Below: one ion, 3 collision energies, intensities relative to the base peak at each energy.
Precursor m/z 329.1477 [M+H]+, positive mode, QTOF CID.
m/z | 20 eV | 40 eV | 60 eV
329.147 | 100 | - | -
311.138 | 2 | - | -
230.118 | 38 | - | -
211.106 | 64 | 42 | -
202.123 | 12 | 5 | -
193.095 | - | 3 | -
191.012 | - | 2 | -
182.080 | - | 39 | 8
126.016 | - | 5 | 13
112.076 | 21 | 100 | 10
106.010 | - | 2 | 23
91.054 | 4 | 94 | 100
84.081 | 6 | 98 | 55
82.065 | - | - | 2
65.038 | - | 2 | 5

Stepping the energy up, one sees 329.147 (C16H20F3N2O2+) lose its lead to 91.054 (C7H7+).
- Annotated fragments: 230.118 C14H16NO2+, 211.106 C8H14F3N2O+, 182.080 C7H11F3NO+, 126.016 C3H3F3NO+, 112.076 C6H10NO+, 106.010 C3H2F2NO+, 91.054 C7H7+, 84.081 C5H10N+
- what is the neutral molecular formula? C16H19F3N2O2
- Can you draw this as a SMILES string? O=C(NCC(F)(F)F)C1CCCN(C(=O)Cc2ccccc2)C1
